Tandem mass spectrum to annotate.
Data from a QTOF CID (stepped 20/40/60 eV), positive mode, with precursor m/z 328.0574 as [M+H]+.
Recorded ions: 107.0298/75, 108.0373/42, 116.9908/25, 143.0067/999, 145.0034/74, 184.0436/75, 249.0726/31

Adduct [M+H]+ -> M = 328.0574 - 1.0073 = 327.0501 Da
formula_candidates=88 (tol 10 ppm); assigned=C15H15ClFNO2S; error=+1.6 ppm; rdbe=8
Which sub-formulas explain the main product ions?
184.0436 C8H10NO2S+, loss of C7H6ClF
143.0067 C7H5ClF+, loss of C8H11NO2S
108.0373 C7H5F+, loss of C8H11ClNO2S
107.0298 C7H4F+, loss of C8H12ClNO2S
The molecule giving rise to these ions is Cc1ccc(NCc2ccc(Cl)c(F)c2)cc1S(C)(=O)=O (C15H15ClFNO2S).
